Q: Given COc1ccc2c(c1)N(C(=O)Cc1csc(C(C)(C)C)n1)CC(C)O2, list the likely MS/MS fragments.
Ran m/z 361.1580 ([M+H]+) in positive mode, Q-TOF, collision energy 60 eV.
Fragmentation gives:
mass/charge | rel. int.
70.9957 | 242
95.0500 | 29
98.0065 | 999
110.0606 | 30
112.0222 | 96
123.0447 | 70
136.0396 | 24
136.0762 | 27
138.0552 | 35
148.0762 | 31
150.0555 | 158
154.0690 | 324
167.0403 | 24
180.1024 | 38
182.0640 | 34
206.0820 | 45
